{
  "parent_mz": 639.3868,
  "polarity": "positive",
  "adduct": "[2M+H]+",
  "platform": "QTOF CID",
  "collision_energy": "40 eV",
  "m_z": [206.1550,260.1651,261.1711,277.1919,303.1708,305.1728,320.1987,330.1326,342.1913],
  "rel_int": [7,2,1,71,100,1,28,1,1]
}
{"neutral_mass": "319.1896", "formula": "C17H25N3O3", "smiles": "COc1cccc(CC2CCN(C(=O)CCNC(N)=O)CC2)c1"}
